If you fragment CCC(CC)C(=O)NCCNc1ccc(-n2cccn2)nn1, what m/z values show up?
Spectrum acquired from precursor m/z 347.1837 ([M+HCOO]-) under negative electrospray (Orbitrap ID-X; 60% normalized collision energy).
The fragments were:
41.9980 3
44.9976 100
67.0296 8
109.0513 3
114.0918 12
160.0620 66
186.0775 2
203.1041 12
